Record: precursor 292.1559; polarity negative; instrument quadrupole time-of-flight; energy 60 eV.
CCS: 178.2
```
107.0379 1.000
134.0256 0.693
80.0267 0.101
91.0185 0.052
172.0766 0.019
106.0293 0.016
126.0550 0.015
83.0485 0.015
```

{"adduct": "[M-H]-", "neutral_mass": "293.1627", "formula": "C16H23NO4", "fragments": "134.0256 C7H4NO2-, 107.0379 C6H5NO-, 91.0185 C6H3O-, 80.0267 C5H4O-", "rdbe": "6", "smiles": "CCC(C)Oc1cccc(NC(=O)CC(C)(C)C(=O)O)c1", "name": "3-{[3-(butan-2-yloxy)phenyl]carbamoyl}-2,2-dimethylpropanoic acid"}
